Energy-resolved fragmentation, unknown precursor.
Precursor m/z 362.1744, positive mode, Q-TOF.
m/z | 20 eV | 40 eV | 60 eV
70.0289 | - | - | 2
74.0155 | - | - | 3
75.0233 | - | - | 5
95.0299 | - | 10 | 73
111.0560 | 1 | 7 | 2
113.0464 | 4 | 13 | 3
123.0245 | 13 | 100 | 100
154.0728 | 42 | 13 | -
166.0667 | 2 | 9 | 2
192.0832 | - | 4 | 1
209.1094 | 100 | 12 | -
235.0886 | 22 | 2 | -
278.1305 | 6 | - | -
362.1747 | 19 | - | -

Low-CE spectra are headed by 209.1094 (C11H14FN2O+); high-CE spectra are headed by 123.0245 (C7H4FO+).
Question: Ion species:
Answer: [M+H]+
Question: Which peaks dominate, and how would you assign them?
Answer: 235.0886 C12H12FN2O2+, 209.1094 C11H14FN2O+, 154.0728 C5H8N5O+, 123.0245 C7H4FO+, 95.0299 C6H4F+
Question: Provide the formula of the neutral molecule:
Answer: C16H20FN7O2
Question: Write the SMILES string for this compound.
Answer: CC(NC(=O)N1CCN(C(=O)c2cccc(F)c2)CC1)c1nnnn1C
